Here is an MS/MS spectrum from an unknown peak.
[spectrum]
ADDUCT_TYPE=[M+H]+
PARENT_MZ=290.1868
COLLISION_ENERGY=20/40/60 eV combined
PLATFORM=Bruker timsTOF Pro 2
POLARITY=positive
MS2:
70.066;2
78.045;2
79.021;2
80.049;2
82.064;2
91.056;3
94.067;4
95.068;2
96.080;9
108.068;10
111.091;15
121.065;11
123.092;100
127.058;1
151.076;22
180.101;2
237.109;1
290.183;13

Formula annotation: C16H23N3O2
Structure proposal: COc1ccc(OC)c(CNCc2c(C)nn(C)c2C)c1
Best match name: [(2,5-dimethoxyphenyl)methyl][(1,3,5-trimethyl-1H-pyrazol-4-yl)methyl]amine
